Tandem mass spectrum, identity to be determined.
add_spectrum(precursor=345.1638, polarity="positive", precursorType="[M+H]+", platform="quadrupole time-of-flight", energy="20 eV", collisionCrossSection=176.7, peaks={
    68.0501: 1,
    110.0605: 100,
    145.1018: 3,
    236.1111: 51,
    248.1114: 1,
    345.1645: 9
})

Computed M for [M+H]+: 345.1638 - 1.0073 = 344.1565
Considering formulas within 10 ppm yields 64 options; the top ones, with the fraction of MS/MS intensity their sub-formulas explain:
C12H24N8S2 0.0 ppm, 100%
C17H18F2N6 +1.2 ppm, 100%
C19H24N2O2S +2.0 ppm, 100%
C11H20N8O5 +2.5 ppm, 100%
C15H24N2O7 -5.3 ppm, 100%
Same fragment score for C19H24N2O2S and C12H24N8S2; reported formula C19H24N2O2S (error +2.0 ppm, RDBE 9).
Interpretation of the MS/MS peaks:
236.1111 C13H18NOS+, loss of C6H7NO
145.1018 C11H13+, loss of C8H12N2O2S
110.0605 C6H8NO+, loss of C13H17NOS
Fragments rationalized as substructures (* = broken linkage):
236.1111 *SCC(=O)NCC1(c2ccccc2)CCC1
145.1018 *CC1(c2ccccc2)CCC1
110.0605 *Cc1c(C)noc1C
The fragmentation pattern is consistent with Cc1noc(C)c1CSCC(=O)NCC1(c2ccccc2)CCC1, formula C19H24N2O2S.
